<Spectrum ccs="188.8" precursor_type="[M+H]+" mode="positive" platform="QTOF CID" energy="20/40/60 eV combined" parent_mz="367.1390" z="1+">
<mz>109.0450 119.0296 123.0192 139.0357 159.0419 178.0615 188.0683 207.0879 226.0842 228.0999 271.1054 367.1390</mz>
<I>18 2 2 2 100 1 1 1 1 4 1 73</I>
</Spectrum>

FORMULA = C17H17F3N4O2
SMILES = O=C(NC1CCN(Cc2ccc(C(F)(F)F)cc2)C1)c1ccc(=O)[nH]n1
